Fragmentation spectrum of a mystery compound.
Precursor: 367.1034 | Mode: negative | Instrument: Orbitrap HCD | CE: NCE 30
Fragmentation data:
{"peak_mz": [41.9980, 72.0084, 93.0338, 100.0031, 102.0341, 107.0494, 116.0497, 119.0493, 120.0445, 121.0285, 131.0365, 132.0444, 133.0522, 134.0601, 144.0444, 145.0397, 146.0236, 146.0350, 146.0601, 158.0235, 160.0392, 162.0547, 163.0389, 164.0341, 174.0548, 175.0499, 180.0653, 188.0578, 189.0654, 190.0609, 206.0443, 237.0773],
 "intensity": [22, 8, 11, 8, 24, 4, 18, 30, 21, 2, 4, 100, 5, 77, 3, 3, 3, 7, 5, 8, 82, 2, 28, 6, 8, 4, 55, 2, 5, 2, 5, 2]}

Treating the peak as [M-H]- leaves a neutral of 367.1034 + 1.0073 = 368.1107 Da.
Exam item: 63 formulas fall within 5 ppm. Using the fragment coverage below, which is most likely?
C11H13FN10O4 +0.4 ppm, 100%
C12H17N8O4P -1.0 ppm, 100%
C16H18F2N4O2S -3.2 ppm, 100%
C18H16N4O5 -3.8 ppm, 100%
Fragment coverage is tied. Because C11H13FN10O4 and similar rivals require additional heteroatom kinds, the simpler C18H16N4O5 is chosen (-3.8 ppm; RDBE 13).
Main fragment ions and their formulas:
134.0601 C8H8NO-, loss of C10H7N3O4
132.0444 C8H6NO-, loss of C10H9N3O4
119.0493 C8H7O-, loss of C10H8N4O4
116.0497 C8H6N-, loss of C10H9N3O5
100.0031 C3H2NO3-, loss of C15H13N3O2
93.0338 C6H5O-, loss of C12H10N4O4
41.9980 CNO-, loss of C17H15N3O4; cyanate
Substructure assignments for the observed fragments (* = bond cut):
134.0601 *NC(*)Cc1ccc(O)cc1
132.0444 *NC(*)Cc1ccc(O)cc1
119.0493 *C(*)Cc1ccc(O)cc1
100.0031 *C(=O)NC(*)C(=O)O
Output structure O=C(Cn1nnc2ccccc2c1=O)NC(Cc1ccc(O)cc1)C(=O)O, formula C18H16N4O5.
